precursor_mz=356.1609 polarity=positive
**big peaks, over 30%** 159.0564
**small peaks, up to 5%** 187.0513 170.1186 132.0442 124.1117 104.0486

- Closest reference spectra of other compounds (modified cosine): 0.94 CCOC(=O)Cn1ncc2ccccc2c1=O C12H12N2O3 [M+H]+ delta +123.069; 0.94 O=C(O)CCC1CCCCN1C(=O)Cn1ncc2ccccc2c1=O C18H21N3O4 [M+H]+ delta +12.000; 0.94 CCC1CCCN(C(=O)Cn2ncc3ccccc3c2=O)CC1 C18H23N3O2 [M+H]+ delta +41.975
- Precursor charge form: [M+H]+
- Formula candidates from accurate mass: C19H21N3O4 (+1.2 ppm), C11H25N5O6S (+3.0 ppm), C20H22FN3S (+5.0 ppm), C19H24ClF2NO (+6.1 ppm), C11H22FN5O7 (+9.3 ppm); 60 CHNOPSFCl formulas within 10 ppm
- Which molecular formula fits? C19H21N3O4
- Which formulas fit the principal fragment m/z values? 187.0513 C10H7N2O2+, 159.0564 C9H7N2O+
- Degree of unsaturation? 11
- Structural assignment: O=C(O)C1CC2CCCCC2N1C(=O)Cn1ncc2ccccc2c1=O
- Instrument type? Bruker timsTOF Pro 2
- Energy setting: 40 eV
- Collision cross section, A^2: 181.6
